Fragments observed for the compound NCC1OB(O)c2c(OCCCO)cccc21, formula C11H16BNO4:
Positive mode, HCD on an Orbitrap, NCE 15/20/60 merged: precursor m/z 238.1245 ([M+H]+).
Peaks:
intense (above 30% of base peak): m/z 202.104
moderate (5-30%): m/z 91.054,118.065,162.072,174.072,194.118,220.115
faint (below 5%): m/z 119.049,146.077,238.125
